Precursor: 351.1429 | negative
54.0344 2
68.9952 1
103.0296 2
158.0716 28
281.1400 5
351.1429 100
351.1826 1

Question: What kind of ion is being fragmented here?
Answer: [M-H]-
Question: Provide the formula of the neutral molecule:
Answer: C17H19F3N4O
Question: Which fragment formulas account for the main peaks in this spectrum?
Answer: 281.1400 C16H17N4O-, 158.0716 C9H8N3-
Question: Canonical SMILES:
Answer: Cn1nc(-c2cccnc2)cc1C(=O)NC1(C(F)(F)F)CCCCC1
Question: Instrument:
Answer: Orbitrap ID-X
Question: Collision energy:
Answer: 20% (normalized)
